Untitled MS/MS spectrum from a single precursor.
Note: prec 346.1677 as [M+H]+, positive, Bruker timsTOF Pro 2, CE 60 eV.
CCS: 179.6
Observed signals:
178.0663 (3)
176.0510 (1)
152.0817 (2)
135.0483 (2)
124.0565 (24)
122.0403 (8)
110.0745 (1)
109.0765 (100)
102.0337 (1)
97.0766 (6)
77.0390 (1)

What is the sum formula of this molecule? C17H20FN5O2. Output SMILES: Cc1c(CNC(=O)NC2CCN(c3ccccc3F)C2=O)cnn1C.
